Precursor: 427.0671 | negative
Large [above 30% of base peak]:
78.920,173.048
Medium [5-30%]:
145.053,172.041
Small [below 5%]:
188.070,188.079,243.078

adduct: [M-H]-
formula: C21H21BrN2O3
fragments: 173.048 C10H7NO2-, 145.053 C9H7NO-, 78.920 Br-
smiles: COc1cccc2c(=O)c(C)c(C(=O)NC(C)Cc3ccccc3Br)[nH]c12
instrument: Bruker timsTOF Pro 2
collision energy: 60 eV
ccs: 193.3
